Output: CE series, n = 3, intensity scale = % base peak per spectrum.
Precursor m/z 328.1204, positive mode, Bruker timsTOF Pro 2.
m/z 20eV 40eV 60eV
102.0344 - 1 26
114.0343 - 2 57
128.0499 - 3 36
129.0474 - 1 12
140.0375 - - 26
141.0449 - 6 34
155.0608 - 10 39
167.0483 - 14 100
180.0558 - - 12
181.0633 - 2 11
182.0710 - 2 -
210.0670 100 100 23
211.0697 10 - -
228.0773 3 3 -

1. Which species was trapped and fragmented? [M+H]+
2. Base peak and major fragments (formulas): 210.0670 C12H8N3O+; 180.0558 C11H6N3+; 155.0608 C10H7N2+; 102.0344 C7H4N+
3. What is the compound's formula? C19H13N5O
4. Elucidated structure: n1c(-c2nc(-c3ccccc3)no2)cc(C)n1-c1cccc(C#N)c1
